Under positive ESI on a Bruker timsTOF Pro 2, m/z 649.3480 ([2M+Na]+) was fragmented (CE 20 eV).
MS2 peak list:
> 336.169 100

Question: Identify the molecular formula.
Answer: C18H23N3O2
Question: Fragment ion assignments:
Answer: 336.169 C18H23N3NaO2+
